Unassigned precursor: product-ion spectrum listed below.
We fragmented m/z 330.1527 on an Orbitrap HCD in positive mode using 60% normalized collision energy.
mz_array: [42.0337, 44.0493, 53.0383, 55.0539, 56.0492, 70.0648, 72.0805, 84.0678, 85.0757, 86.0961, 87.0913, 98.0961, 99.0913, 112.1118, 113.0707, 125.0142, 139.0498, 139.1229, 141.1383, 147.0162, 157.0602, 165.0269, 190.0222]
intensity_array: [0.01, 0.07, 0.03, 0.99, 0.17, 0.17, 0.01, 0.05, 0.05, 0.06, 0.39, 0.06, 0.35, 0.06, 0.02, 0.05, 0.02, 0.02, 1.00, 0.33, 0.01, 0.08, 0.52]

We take [M+H]+, so the intact neutral weighs 330.1527 - 1.0073 = 329.1454 Da.
Note: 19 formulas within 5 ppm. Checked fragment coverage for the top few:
C14H18F3N5O -2.8 ppm, 99%
C9H24N5O6P -3.0 ppm, 98%
C9H24FN7OS2 -4.1 ppm, 98%
C16H22ClF2N3 -4.9 ppm, 92%
Fragment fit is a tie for C14H18F3N5O and C9H24N5O6P. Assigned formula C14H18F3N5O (-2.8 ppm, RDBE 7).
Taking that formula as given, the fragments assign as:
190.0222 C6H3F3N3O+, loss of C8H16N2
147.0162 C5H2F3N2+, loss of C9H17N3O
141.1383 C8H17N2+, loss of C6H2F3N3O
99.0913 C5H11N2+, loss of C9H8F3N3O
87.0913 C4H11N2+, loss of C10H8F3N3O
56.0492 C3H6N+, loss of C11H13F3N4O
55.0539 C4H7+, loss of C10H12F3N5O
Substructures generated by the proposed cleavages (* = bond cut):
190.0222 *C(=O)Nc1cc(C(F)(F)F)ncn1
147.0162 *c1cc(C(F)(F)F)ncn1
141.1383 *N1CCN(C2CCC2)CC1
87.0913 *N1CCN(*)CC1
The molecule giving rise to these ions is O=C(Nc1cc(C(F)(F)F)ncn1)N1CCN(C2CCC2)CC1 (C14H18F3N5O).
